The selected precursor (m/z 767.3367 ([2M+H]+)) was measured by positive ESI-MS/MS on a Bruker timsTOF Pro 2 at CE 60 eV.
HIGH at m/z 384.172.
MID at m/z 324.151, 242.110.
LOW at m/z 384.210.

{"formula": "C21H22FN3O3", "groups": "amide, methoxy, benzene ring, imidazole, aryl fluoride", "smiles": "COC(C(=O)Nc1ccc2[nH]c(Cc3ccccc3F)nc2c1)C1CCOC1", "name": "N-{2-[(2-fluorophenyl)methyl]-1H-1,3-benzodiazol-5-yl}-2-methoxy-2-(oxolan-3-yl)acetamide"}
